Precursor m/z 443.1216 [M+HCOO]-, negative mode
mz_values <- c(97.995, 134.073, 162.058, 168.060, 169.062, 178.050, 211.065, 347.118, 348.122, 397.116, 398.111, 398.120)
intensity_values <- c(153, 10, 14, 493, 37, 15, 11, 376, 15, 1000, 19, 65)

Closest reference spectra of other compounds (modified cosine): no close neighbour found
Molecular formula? C17H20F2N4O3S
Fragment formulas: 397.116 C17H19F2N4O3S-, 347.118 C16H19N4O3S-, 168.060 C7H10N3S-, 97.995 C3H2N2S-
SMILES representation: COc1ccc(CNC(=O)N2CCN(c3nccs3)CC2)c(OC(F)F)c1
Which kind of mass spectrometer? Bruker timsTOF Pro 2
CE: stepped 20/40/60 eV
CCS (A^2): 202.7
